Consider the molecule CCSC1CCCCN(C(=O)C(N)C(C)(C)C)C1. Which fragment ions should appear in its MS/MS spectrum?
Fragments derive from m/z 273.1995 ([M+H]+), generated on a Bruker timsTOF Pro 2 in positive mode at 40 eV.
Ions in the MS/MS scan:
69.070	4	C5H9+
70.066	2	C4H8N+
71.074	2	C4H9N+
79.055	13	C6H7+
81.071	54	C6H9+
86.097	100	C5H12N+
98.097	76	C6H12N+
160.116	36	C8H18NS+
CCS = 164.9
